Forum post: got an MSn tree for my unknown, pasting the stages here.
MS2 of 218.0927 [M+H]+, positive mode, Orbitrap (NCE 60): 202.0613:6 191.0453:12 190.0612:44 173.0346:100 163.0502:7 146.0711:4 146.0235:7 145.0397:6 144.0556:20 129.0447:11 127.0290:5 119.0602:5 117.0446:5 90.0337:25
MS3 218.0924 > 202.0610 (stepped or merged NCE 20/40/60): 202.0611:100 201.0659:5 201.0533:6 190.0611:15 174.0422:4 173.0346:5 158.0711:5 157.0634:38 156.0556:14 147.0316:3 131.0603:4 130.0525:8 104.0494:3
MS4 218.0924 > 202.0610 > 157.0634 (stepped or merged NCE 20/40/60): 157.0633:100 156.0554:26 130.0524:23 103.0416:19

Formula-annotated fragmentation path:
C11H12N3O2+ -(CH4)-> C10H8N3O2+ -(CHO2)-> C9H7N3+
- Suggest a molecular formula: C11H11N3O2
- Structure, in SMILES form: CCNc1ncnc2cc(C(=O)O)ccc12
- Proper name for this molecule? 4-(ethylamino)quinazoline-7-carboxylic acid
